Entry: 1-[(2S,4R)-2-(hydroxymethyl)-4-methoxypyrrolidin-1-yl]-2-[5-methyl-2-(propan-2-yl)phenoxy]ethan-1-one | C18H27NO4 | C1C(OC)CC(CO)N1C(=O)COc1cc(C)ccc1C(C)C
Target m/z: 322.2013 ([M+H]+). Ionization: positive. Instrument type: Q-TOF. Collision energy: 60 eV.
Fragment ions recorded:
- Large, over 30%: 105.0701 [C8H9+] / 91.0544 [C7H7+]
- Medium, 5 to 30%: 135.0807 [C9H11O+] / 133.0647 [C9H9O+] / 121.0652 [C8H9O+] / 115.0543 [C9H7+] / 110.0606 [C6H8NO+] / 103.0540 [C8H7+] / 93.0701 [C7H9+] / 84.0444 [C4H6NO+] / 82.0651 [C5H8N+] / 80.0496 [C5H6N+] / 79.0542 [C6H7+] / 77.0388 [C6H5+] / 74.0600 [C3H8NO+] / 68.0493 [C4H6N+]
Ion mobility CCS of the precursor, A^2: 181.7
